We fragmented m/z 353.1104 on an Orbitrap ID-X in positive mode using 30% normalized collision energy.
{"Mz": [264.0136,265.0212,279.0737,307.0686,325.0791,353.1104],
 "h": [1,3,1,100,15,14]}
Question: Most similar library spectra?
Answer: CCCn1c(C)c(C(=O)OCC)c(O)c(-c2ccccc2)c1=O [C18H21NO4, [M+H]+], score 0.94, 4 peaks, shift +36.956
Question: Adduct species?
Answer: [M+H]+
Question: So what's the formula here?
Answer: C15H20N4O2S2
Question: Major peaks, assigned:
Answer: 325.0791 C13H17N4O2S2+; 307.0686 C13H15N4OS2+
Question: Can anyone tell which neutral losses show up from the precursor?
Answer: C2H4 (ethylene) to 325.0791, C2H6O (ethanol) to 307.0686
Question: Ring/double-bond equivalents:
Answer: 8
Question: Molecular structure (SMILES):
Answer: CCCCN1CNc2c(C(=O)OCC)sc3nc(SC)nc1c23
